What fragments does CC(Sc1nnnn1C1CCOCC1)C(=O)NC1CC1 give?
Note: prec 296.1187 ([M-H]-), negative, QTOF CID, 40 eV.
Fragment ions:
	ion 125.072: 11
	ion 132.044: 11
	ion 142.033: 9
	ion 185.009: 4
	ion 185.050: 100
	ion 213.057: 9
CCS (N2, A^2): 175.5
